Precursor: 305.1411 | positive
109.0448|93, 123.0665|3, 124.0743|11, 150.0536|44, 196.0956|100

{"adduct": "[M+H]+", "neutral_mass": "304.1336", "formula": "C15H17FN4O2", "fragments": "196.0956 C8H12N4O2+; 150.0536 C6H6N4O+; 109.0448 C7H6F+", "diagnostic_ions": "109.0448 = fluorobenzyl", "smiles": "CCOC(=O)Nc1ccc(NCc2ccc(F)cc2)nc1N", "name": "Flupirtine", "instrument": "Orbitrap ID-X", "collision_energy": "NCE 30%"}
